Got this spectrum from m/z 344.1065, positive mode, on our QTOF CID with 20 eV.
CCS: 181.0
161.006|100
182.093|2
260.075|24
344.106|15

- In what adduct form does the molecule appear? [M+H]+
- Which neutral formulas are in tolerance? C17H17N3O3S (+0.5 ppm), C12H24Cl2N3O2P (+2.6 ppm), C9H16ClF2N7O3 (+6.1 ppm); 75 CHNOPSFCl formulas within 10 ppm
- Elemental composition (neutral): C17H17N3O3S
- Note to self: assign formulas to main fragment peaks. 260.075 C14H14NO2S+; 161.006 C9H5OS+
- Compound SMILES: c1(C(=O)N2CC(OC)CC2c2nnc(C)o2)cc2ccccc2s1
